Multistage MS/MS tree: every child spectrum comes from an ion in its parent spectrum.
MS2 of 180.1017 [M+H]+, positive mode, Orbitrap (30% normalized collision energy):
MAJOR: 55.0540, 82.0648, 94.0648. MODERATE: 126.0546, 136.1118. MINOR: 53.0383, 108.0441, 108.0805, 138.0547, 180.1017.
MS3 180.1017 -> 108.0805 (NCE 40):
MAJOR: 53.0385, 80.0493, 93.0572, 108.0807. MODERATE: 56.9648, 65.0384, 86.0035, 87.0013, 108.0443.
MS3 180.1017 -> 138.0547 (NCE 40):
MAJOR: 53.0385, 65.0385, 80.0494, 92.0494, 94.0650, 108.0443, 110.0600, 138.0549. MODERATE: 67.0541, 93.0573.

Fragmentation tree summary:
C10H14NO2+ -(C3H4O2)-> C7H10N+
C10H14NO2+ -(C3H6)-> C7H8NO2+
{"formula": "C10H13NO2", "smiles": "Cc1c(C(=O)O)ccn1CC1CC1"}
